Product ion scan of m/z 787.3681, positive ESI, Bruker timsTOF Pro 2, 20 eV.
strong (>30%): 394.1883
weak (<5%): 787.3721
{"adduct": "[2M+H]+", "formula": "C21H23N5O3", "fragments": "394.1883 C21H24N5O3+"}
